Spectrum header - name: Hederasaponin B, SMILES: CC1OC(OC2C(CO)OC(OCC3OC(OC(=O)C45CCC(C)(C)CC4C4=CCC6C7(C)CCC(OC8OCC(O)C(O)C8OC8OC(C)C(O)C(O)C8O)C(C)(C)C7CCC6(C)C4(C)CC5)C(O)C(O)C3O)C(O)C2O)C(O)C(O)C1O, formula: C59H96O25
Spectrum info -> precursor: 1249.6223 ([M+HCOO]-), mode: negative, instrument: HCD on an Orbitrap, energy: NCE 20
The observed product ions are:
469.1553 1.00 <C18H29O14->
367.1230 0.16 <C14H23O11->
323.0974 0.14 <C12H19O10->
247.0812 0.33 <C10H15O7->
163.0603 0.28 <C6H11O5->
161.0445 0.63 <C6H9O5->
143.0345 0.11 <C6H7O4->
125.0236 0.17 <C6H5O3->
101.0237 0.33 <C4H5O3->
